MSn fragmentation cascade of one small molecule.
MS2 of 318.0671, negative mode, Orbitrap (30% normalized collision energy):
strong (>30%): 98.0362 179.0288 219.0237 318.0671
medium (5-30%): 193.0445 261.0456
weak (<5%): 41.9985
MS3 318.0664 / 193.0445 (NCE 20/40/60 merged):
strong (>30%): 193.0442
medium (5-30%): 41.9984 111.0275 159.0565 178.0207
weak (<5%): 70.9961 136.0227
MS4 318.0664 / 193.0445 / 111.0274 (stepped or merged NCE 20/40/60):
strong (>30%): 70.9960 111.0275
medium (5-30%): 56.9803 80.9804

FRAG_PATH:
C13H12N5O3S-, minus C4H3N3O2 gives C9H9N2OS-
Adduct: [M-H]-
Formula: C13H13N5O3S
Smiles: n1oc(NC(=O)Cn2cnc3sc(C)c(C)c3c2=O)nc1C
